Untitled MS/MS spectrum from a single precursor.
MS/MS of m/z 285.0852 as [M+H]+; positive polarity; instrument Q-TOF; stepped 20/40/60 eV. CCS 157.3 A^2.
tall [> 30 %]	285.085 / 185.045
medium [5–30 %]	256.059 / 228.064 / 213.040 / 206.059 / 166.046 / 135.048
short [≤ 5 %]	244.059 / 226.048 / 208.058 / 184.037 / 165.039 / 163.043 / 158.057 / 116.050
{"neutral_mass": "284.0773", "precursor_ion": "C13H12F3N2O2+", "fragments": "256.059 C12H9F3NO2+, 228.064 C11H9F3NO+, 226.048 C11H7F3NO+, 213.040 C10H6F3NO+, 185.045 C9H6F3N+", "formula": "C13H11F3N2O2", "rdbe": "8", "smiles": "O=C(NC)c1cnc2ccc(OC)cc2c1C(F)(F)F"}
